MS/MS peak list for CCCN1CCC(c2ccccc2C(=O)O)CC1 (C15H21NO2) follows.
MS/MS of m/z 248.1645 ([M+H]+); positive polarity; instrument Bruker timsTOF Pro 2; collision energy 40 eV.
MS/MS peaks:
98.0977;0.35 C6H12N+
115.0550;0.32 C9H7+
117.0708;0.63 C9H9+
128.0628;0.77 C10H8+
143.0865;1.00 C11H11+
170.0974;0.27 C12H12N+
212.1440;0.41 C15H18N+
248.1661;0.29 C15H22NO2+
Ion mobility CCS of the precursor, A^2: 155.9
